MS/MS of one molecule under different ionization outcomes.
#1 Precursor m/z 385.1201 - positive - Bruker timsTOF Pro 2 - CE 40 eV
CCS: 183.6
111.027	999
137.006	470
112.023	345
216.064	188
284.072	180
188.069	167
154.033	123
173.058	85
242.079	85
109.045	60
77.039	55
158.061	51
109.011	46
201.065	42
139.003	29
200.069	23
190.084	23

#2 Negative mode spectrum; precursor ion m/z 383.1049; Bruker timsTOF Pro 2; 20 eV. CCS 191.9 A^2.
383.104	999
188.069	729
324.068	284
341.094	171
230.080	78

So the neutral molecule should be 384.1128 from 385.1201 as [M+H]+; 384.1122 from 383.1049 as [M-H]-.
So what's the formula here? C18H19F3N2O2S. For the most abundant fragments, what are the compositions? from the [M+H]+ precursor, 242.079 C12H11F3NO+, 216.064 C10H9F3NO+, 188.069 C9H9F3N+, 173.058 C9H8F3+, 111.027 C6H7S+. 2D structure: CC(=O)NC(CC(=O)Nc1cccc(CCC(F)(F)F)c1)c1cccs1.
